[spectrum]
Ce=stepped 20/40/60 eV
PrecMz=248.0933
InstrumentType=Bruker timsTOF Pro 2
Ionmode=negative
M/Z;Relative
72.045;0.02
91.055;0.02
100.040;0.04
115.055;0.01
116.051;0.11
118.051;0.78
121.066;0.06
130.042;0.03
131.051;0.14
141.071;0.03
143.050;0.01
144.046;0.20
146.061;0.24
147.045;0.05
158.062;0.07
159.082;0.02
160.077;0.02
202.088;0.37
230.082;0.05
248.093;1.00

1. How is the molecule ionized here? [M-H]-
2. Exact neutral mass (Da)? 249.1001
3. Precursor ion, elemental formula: C13H14NO4-
4. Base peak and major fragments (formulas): 230.082 C13H12NO3-; 202.088 C12H12NO2-; 158.062 C10H8NO-; 146.061 C9H8NO-; 144.046 C9H6NO-; 131.051 C9H7O-; 118.051 C4H8NO3-; 116.051 C8H6N-
5. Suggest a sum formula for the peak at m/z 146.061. C9H8NO-
6. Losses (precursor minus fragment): H2O (water) to 230.082; CH2O2 (formic acid (or H2O + CO)) to 202.088
7. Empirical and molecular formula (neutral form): C13H15NO4
8. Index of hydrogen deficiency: 7
9. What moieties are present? carboxylic acid, amide, alcohol, benzene ring
10. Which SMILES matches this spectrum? CC(O)(CNC(=O)C1Cc2ccccc21)C(=O)O
